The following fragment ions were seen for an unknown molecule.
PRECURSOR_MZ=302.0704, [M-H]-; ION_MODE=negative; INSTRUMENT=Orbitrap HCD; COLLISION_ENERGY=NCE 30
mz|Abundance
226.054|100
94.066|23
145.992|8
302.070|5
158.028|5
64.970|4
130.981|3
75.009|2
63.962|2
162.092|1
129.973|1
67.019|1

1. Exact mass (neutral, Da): 303.0777
2. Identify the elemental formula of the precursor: C12H16NO6S-
3. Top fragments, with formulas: 226.054 C10H12NO3S-; 145.992 C4H4NO3S-; 94.066 C6H8N-
4. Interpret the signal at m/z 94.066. C6H8N-
5. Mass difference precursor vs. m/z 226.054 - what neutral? C2H4O3
6. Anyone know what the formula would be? C12H17NO6S
7. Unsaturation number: 5
8. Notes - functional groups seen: carboxylic acid; methoxy; sulfonamide; piperidine; furan
9. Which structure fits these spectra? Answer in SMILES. COCC1(C(=O)O)CCN(S(=O)(=O)c2ccoc2)CC1
